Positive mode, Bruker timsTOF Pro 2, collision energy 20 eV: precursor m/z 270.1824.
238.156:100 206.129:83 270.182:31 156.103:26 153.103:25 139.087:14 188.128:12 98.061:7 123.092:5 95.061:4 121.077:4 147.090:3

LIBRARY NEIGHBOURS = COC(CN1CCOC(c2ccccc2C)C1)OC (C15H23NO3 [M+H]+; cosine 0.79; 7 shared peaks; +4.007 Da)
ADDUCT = [M+H]+
NEUTRAL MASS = 269.1739
CANDIDATE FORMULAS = C10H24FN3O4 (+0.1 ppm), C13H23N3O3 (+4.4 ppm), C11H20FN7 (-4.8 ppm), C13H23F4N (-5.7 ppm), C8H21F2N7O (-9.1 ppm); 8 CHNOPSFCl formulas within 10 ppm
FORMULA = C13H23N3O3
FRAGMENTS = 238.156 C12H20N3O2+, 206.129 C11H16N3O+, 188.128 C9H18NO3+, 156.103 C8H14NO2+, 153.103 C8H13N2O+, 139.087 C7H11N2O+, 123.092 C7H11N2+, 98.061 C5H8NO+
NAME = 4-(2,2-dimethoxyethyl)-2-methyl-2-(1-methyl-1H-pyrazol-4-yl)morpholine
SMILES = COC(CN1CCOC(C)(c2cnn(C)c2)C1)OC
